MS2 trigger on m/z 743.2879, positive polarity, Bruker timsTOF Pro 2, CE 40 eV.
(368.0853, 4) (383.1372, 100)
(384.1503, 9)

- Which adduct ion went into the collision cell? [2M+Na]+
- What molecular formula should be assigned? C19H21FN2O4
- Annotated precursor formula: C38H42F2N4NaO8+
